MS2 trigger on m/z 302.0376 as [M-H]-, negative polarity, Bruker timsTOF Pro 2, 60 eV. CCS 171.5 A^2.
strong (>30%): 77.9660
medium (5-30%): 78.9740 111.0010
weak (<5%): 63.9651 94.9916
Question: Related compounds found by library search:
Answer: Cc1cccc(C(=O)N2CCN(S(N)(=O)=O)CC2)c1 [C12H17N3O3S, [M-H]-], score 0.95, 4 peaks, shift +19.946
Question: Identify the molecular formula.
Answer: C11H14ClN3O3S
Question: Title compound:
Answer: 4-(4-chlorobenzoyl)piperazine-1-sulfonamide
Question: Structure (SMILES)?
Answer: NS(=O)(=O)N1CCN(C(=O)c2ccc(Cl)cc2)CC1
